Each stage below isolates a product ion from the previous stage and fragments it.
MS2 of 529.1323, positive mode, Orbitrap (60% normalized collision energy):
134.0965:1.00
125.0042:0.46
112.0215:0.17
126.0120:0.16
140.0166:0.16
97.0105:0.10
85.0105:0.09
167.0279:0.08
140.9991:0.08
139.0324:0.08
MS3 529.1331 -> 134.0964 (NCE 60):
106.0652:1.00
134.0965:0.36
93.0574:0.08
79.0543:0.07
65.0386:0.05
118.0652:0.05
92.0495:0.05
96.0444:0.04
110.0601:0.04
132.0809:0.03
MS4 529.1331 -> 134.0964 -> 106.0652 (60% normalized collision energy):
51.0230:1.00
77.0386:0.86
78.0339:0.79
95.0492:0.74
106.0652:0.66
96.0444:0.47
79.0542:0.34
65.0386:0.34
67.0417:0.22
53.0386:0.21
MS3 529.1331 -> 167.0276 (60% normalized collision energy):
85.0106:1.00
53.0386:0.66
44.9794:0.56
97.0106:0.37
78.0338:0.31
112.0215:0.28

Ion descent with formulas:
C23H25N6O5S2+ -(C14H13N5O5S2)-> C9H12N+ -(C2H4)-> C7H8N+
C23H25N6O5S2+ -(C16H18N4O4S)-> C7H7N2OS+
1. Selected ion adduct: [M]+
2. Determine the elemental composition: C23H25N6O5S2+
3. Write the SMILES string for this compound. CON=C(C(=O)NC1C(=O)N2C(C(=O)O)=C(C[n+]3cccc4c3CCCC4)CSC12)c1csc(N)n1
4. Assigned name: Cefquinome
